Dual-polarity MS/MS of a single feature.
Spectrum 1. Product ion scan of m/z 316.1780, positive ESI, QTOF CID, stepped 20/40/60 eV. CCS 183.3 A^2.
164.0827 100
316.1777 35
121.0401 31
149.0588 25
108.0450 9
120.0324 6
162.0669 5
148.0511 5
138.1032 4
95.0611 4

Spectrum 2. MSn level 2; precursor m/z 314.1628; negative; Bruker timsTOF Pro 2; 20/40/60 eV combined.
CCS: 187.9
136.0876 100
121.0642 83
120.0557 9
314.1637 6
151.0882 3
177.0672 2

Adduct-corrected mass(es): 315.1707 from 316.1780 as [M+H]+, 315.1701 from 314.1628 as [M-H]-.
Q: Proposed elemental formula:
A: C16H21N5O2
Q: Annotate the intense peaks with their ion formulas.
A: from the [M-H]- precursor, 136.0876 C7H10N3-; 121.0642 C8H9O-; 120.0557 C6H6N3-
Q: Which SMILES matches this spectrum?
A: CCOc1ncccc1CNC(=O)Nc1ccc(N(C)C)nc1
Q: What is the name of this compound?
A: 1-[6-(dimethylamino)pyridin-3-yl]-3-[(2-ethoxypyridin-3-yl)methyl]urea
